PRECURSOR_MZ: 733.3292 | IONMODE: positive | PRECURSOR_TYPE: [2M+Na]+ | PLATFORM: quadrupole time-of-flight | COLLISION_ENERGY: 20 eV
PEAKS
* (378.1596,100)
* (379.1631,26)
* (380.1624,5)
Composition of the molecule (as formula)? C20H22FN3O2. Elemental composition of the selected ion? C40H44F2N6NaO4+.
